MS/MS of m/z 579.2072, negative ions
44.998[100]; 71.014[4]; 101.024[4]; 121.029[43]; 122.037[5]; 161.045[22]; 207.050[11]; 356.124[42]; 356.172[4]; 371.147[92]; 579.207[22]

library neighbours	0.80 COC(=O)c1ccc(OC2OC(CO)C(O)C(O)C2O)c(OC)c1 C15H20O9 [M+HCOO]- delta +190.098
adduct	[M+HCOO]-
formula	C27H34O11
rdbe	11
class	Lignans, neolignans and related compounds / Lignan glycosides
np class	Shikimates and Phenylpropanoids; Lignans
name	Phillyrin
smiles	COc1ccc(C2OCC3C(c4ccc(OC5OC(CO)C(O)C(O)C5O)c(OC)c4)OCC23)cc1OC
instrument	Orbitrap ID-X
collision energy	stepped or merged NCE 15/20/60
